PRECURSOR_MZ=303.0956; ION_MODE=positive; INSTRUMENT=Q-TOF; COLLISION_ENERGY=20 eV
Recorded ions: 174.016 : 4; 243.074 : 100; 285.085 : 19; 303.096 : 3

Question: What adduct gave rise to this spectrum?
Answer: [M+H]+
Question: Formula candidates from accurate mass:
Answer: C13H13F3N2O3 (+1.6 ppm), C9H12F2N8S (+3.2 ppm), C13H16ClF5 (+7.5 ppm); 52 CHNOPSFCl formulas within 10 ppm
Question: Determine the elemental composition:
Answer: C13H13F3N2O3
Question: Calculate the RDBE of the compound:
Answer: 7
Question: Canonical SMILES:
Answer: O=C(O)CC1CCCN1C(=O)c1ncccc1C(F)(F)F
